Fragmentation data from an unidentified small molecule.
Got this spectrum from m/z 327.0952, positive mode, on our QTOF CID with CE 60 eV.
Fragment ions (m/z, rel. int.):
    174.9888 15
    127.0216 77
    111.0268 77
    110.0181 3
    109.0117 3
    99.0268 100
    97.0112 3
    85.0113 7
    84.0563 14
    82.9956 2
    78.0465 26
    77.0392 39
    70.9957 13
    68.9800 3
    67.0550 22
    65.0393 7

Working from [M+H]+: M = 327.0952 - 1.0073 = 326.0879 Da.
Taking C13H18N4O2S2 from the 82 candidates at 10 ppm (+2.5 ppm error, RDBE 7).
Identify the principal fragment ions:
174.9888 C6H7O2S2+, loss of C7H12N4
111.0268 C6H7S+, loss of C7H12N4O2S
99.0268 C5H7S+, loss of C8H12N4O2S
84.0563 C3H6N3+, loss of C10H13NO2S2
Explained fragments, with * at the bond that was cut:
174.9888 *S(=O)(=O)c1sc(C)cc1C
111.0268 *c1sc(C)cc1C
84.0563 *c1nncn1C
With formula C13H18N4O2S2, the structure that explains the spectrum is Cc1cc(C)c(S(=O)(=O)N2CCCC2c2nncn2C)s1.
